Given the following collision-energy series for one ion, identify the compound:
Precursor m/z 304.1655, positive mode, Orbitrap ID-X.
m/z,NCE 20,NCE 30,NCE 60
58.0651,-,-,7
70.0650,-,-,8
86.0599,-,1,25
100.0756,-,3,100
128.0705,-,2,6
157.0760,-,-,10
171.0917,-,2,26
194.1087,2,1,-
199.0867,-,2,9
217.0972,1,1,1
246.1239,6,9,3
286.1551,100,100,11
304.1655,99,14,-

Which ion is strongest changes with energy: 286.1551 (C16H20N3O2+) at the low end, 100.0756 (C5H10NO+) at the high end.
Precursor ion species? [M+H]+. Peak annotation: 286.1551 C16H20N3O2+; 171.0917 C11H11N2+; 100.0756 C5H10NO+; 86.0599 C4H8NO+. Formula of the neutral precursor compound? C16H21N3O3. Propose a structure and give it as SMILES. CCC(O)c1nc2ccccc2n1CC(=O)N1CCOCC1.
